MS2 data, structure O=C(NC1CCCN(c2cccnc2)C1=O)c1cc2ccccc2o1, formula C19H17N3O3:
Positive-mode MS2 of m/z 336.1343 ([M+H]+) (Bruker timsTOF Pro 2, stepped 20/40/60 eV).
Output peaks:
78.035 3
89.039 6
105.045 4
107.061 3
145.029 28
147.092 36
191.105 3
262.098 3
290.093 2
318.124 3
336.136 100
